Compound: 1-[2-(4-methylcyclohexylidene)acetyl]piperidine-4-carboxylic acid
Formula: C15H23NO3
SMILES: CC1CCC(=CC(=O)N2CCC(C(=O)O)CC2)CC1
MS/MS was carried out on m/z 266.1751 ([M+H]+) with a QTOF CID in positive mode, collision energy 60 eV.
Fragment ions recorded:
ms2 = [(65.039,16),(67.055,89),(77.039,100),(79.054,41),(81.034,11),(81.070,63),(82.066,8),(84.081,15),(91.054,85),(93.070,61),(94.065,6),(95.086,31),(107.086,9),(109.101,13),(112.076,7),(117.070,5)]
Collision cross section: 166.2
